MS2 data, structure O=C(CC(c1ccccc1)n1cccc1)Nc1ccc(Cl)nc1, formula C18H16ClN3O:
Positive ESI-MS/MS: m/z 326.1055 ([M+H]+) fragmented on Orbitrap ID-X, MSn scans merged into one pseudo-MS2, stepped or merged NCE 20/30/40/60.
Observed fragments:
139.0056 = 1000, 111.9947 = 924, 156.0807 = 896, 217.0529 = 753,
105.0697 = 749, 218.0367 = 743, 154.0650 = 326, 130.0053 = 321,
155.0006 = 312, 128.0619 = 309, 129.0697 = 255, 51.0229 = 249
